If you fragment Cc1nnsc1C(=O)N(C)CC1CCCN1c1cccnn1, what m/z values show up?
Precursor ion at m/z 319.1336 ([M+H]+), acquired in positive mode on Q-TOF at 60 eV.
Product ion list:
+++ [30-100%]: [120.0563 [C6H6N3+]; 108.0564 [C5H6N3+]; 162.1033 [C9H12N3+]; 134.0719 [C7H8N3+]; 81.0457 [C4H5N2+]]
++ [5-30%]: [98.9907; 133.0641; 96.0563 [C4H6N3+]; 93.0455 [C5H5N2+]; 107.0608 [C6H7N2+]; 132.0574; 70.9959; 148.0858 [C8H10N3+]; 80.0503 [C5H6N+]; 79.0300 [C4H3N2+]]
+ [0-5%]: [106.0534 [C6H6N2+]; 82.0662 [C5H8N+]; 147.0786; 160.0877 [C9H10N3+]; 96.0454 [C5H6NO+]]
Collision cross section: 173.4
